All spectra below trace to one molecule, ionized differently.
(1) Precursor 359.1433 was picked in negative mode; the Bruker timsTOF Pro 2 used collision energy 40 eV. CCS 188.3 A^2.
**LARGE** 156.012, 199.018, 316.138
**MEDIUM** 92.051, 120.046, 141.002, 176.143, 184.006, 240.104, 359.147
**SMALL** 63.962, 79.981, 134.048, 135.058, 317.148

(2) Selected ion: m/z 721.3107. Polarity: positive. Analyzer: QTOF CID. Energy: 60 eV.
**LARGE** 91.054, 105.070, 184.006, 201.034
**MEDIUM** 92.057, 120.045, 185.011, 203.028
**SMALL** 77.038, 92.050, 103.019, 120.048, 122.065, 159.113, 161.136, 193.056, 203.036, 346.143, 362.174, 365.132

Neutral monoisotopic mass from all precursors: 360.1506 from 359.1433 as [M-H]-, 360.1517 from 721.3107 as [2M+H]+.
{"formula": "C19H24N2O3S", "fragments": "from the [M-H]- precursor, 316.138 C18H22NO2S-; 199.018 C7H7N2O3S-; 184.006 C7H6NO3S-; 156.012 C6H6NO2S-; 141.002 C6H5O2S-", "name": "3-[(2-benzyl-3-methylbutyl)sulfamoyl]benzamide", "smiles": "CC(C)C(CNS(=O)(=O)c1cccc(C(N)=O)c1)Cc1ccccc1"}
